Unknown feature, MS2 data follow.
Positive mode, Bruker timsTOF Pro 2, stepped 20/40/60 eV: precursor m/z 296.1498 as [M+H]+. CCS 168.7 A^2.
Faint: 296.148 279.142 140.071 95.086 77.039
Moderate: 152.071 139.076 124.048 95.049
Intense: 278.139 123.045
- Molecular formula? C15H21NO5
- Connectivity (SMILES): Cc1cc(C)c(C(=O)NCC(C(=O)O)C2CCOCC2)o1
- Known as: 3-[(3,5-dimethylfuran-2-yl)formamido]-2-(oxan-4-yl)propanoic acid
